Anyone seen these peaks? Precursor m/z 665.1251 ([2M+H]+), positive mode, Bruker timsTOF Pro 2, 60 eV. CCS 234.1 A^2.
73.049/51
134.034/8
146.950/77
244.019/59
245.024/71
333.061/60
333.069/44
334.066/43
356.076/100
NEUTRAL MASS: 332.0598
FORMULA: C13H17ClN2O4S
NAME: 2-({[4-(5-chlorothiophene-2-carbonyl)morpholin-2-yl]methyl}(methyl)amino)acetic acid
SMILES: CN(CC(=O)O)CC1CN(C(=O)c2ccc(Cl)s2)CCO1
